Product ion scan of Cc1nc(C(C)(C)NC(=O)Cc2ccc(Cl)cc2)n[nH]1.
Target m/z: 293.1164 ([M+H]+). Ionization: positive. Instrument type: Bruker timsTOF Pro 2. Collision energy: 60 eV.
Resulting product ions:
peak 125.016 27 = C7H6Cl+
peak 124.088 100 = C6H10N3+
peak 99.000 2
peak 96.056 23
peak 89.039 4 = C7H5+
peak 84.056 11 = C3H6N3+
peak 83.061 22
peak 68.050 6 = C4H6N+
Ion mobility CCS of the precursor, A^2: 171.1
